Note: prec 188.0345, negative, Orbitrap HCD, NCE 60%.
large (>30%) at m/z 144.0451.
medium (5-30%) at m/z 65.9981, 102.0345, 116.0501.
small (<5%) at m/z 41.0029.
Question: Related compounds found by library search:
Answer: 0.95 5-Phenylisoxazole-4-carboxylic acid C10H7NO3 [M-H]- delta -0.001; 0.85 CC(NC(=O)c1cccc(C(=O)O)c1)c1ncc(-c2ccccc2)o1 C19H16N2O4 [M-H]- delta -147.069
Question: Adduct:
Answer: [M-H]-
Question: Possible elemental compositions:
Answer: C5H8ClN5O (+0.2 ppm), C5H7F4NO2 (+2.6 ppm), C8H9F2NS (-3.2 ppm), C10H7NO3 (-4.3 ppm)
Question: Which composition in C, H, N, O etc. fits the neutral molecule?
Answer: C10H7NO3
Question: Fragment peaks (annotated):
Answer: 144.0451 C9H6NO-, 116.0501 C8H6N-
Question: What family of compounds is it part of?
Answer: Quinoline carboxylic acids
Question: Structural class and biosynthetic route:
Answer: Alkaloids > Anthranilic acid alkaloids
Question: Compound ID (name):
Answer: kynurenic acid
Question: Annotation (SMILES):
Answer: C(=O)(O)c1cc(=O)c2ccccc2[nH]1
